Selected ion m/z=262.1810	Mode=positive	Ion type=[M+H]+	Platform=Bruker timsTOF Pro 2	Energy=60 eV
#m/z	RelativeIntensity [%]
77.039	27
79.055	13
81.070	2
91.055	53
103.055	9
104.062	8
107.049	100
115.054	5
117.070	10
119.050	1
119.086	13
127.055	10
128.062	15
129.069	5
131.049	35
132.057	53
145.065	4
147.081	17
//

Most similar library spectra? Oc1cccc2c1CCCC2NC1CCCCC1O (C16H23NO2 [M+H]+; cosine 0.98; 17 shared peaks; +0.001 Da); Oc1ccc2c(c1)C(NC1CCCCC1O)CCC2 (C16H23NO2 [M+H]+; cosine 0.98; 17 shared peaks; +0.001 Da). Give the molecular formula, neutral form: C16H23NO2. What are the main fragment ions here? 132.057 C9H8O+; 131.049 C9H7O+; 107.049 C7H7O+; 91.055 C7H7+; 77.039 C6H5+. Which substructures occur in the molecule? phenol; alcohol; secondary amine; benzene ring. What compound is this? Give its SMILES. Oc1ccc2c(c1)C(NCC1CCCC1O)CCC2.
